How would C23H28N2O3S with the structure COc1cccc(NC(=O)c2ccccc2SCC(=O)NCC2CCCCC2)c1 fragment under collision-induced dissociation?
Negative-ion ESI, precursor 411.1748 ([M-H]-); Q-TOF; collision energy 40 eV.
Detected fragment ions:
Major: 149.0067
Moderate: 107.0386 / 122.0615 / 288.1072
Minor: 154.1242 / 258.0598 / 337.1935
